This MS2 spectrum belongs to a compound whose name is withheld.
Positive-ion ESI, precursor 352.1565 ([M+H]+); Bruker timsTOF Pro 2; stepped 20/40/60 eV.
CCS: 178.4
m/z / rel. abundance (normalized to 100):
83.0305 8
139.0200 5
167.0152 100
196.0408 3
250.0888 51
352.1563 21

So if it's [M+H]+, the molecule itself is 352.1565 - 1.0073 = 351.1492 Da.
Accurate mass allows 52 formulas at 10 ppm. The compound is C18H22FNO5 (+2.9 ppm, 8 rings plus double bonds).
With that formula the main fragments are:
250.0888 C13H13FNO3+, loss of C5H10O2
167.0152 C8H4FO3+, loss of C10H19NO2
139.0200 C7H4FO2+, loss of C11H19NO3
Cleaved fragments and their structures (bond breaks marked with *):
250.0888 *C1CCN(C(=O)c2ccc(C(=O)O)cc2F)CC1
167.0152 *C(=O)c1ccc(C(=O)O)cc1F
139.0200 *c1ccc(C(=O)O)cc1F
Compound: O=C(O)c1ccc(C(=O)N2CCC(OCC3CCOC3)CC2)c(F)c1; Formula: C18H22FNO5
